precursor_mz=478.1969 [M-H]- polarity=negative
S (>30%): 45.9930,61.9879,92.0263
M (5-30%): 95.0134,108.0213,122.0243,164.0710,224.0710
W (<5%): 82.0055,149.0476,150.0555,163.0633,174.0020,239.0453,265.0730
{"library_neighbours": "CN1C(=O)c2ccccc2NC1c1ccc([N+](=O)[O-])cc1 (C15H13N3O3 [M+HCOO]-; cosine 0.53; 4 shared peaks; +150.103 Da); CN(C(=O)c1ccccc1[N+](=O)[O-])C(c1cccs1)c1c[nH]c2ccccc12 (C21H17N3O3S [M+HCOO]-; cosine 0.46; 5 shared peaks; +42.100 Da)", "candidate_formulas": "C26H32ClF2NO3 (+0.6 ppm), C19H34FN5O4S2 (+1.2 ppm), C26H29N3O6 (-3.0 ppm), C15H35Cl2N7O6 (+3.3 ppm); 112 CHNOPSFCl formulas within 5 ppm", "formula": "C26H29N3O6", "precursor_ion": "C26H28N3O6-", "class": "Organoheterocyclic compounds > Pyridines and derivatives > Hydropyridines", "smiles": "N(C)(CCOC(=O)C1=C(C)NC(C)=C(C(=O)OC)C1c1cccc([N+](=O)[O-])c1)Cc1ccccc1", "name": "Nicardipine", "instrument": "Orbitrap ID-X", "collision_energy": "60% (normalized)"}
